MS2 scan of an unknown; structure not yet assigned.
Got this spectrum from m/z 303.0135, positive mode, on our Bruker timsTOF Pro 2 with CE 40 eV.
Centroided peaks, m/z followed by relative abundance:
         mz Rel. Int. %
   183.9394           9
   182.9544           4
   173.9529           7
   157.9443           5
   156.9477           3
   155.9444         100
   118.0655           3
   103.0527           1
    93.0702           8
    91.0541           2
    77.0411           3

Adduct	[M+H-H2O]+
Neutral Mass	320.0160
Precursor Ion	C14H12BrN2O+
Fragments	183.9394 C6H3BrNO+, 182.9544 C6H4BrN2+, 155.9444 C5H3BrN+, 93.0702 C7H9+
Diagnostic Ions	91.0541 = benzyl/tropylium
Formula	C14H13BrN2O2
Rdbe	9
Groups	amide, alcohol, benzene ring, pyridine, aryl bromide
Smiles	O=C(NCc1ccccc1CO)c1ncccc1Br
